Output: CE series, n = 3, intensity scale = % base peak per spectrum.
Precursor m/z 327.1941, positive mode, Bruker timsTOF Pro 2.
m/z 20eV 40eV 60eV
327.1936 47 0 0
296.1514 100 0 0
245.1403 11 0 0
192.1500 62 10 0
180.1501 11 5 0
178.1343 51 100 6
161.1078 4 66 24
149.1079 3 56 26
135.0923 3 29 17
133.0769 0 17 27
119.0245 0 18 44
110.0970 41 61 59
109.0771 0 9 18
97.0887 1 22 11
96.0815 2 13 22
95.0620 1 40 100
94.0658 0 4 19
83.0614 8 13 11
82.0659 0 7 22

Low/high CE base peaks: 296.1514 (C16H18N5O+) / 95.0620 (C5H7N2+).
{"adduct": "[M+H]+", "formula": "C17H22N6O", "smiles": "CN1CCCC(CNC(=O)c2cc(C#N)c[nH]2)C1c1ccnn1C"}
